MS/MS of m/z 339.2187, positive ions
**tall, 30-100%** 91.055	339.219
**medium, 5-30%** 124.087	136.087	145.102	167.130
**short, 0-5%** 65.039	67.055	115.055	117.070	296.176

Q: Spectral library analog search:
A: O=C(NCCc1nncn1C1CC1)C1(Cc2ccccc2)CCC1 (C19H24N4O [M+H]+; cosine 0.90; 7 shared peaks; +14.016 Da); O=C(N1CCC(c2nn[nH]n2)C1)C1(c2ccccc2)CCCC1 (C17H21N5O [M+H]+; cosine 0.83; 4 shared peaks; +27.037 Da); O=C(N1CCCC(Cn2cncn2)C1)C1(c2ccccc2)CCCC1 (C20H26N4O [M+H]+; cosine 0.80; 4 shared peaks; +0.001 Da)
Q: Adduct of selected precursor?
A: [M+H]+
Q: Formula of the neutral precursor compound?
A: C20H26N4O
Q: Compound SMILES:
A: n1nc(CN(C)C(=O)C2(Cc3ccccc3)CCC2)n(C)c1C1CC1
Q: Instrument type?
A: Bruker timsTOF Pro 2
Q: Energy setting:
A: 20/40/60 eV combined
Q: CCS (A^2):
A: 178.1
